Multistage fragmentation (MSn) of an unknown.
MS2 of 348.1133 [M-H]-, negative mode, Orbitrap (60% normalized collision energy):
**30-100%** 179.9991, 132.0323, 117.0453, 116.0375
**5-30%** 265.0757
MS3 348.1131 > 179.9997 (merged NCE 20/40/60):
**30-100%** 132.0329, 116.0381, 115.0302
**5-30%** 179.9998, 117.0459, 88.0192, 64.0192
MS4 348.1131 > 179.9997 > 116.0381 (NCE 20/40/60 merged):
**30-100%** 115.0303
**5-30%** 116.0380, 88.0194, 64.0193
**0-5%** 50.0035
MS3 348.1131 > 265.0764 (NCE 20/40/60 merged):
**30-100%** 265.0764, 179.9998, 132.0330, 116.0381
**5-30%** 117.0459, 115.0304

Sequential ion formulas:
C15H18N5O3S- -(C8H14N3O)-> C7H4N2O2S- -(O2S)-> C7H4N2-
C15H18N5O3S- -(C4H5NO)-> C11H13N4O2S-
Q: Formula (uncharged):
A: C15H19N5O3S
Q: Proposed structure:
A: O=C(NCC=C)N1CCN(S(=O)(=O)c2c[nH]c3ncccc23)CC1
